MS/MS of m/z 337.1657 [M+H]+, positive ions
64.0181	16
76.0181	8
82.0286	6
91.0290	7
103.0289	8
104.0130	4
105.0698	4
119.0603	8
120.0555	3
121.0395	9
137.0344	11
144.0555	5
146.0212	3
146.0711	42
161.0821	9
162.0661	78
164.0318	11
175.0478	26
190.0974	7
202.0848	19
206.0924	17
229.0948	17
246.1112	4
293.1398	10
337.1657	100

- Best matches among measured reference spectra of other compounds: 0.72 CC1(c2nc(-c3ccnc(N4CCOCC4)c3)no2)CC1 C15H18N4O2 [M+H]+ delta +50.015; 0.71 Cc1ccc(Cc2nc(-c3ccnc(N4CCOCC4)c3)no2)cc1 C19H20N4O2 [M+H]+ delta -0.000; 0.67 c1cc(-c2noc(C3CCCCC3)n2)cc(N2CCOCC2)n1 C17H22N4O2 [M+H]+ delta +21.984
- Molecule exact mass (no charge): 336.1586
- Formula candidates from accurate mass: C15H25FO7 (0.0 ppm), C19H20N4O2 (-0.6 ppm), C16H24ClF3N2 (+1.2 ppm), C12H20N10S (-2.6 ppm); 22 CHNOPSFCl formulas within 5 ppm
- From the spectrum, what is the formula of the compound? C19H20N4O2
- Present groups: benzene ring, pyridine, morpholine
- Please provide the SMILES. c1ccccc1CCc1nc(-c2ccnc(N3CCOCC3)c2)no1
- So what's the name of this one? 4-{4-[5-(2-PHENYLETHYL)-1,2,4-OXADIAZOL-3-YL]PYRIDIN-2-YL}MORPHOLINE
- Instrument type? Orbitrap ID-X, MSn scans merged into one pseudo-MS2
- Energy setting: stepped or merged NCE 20/30/40/60
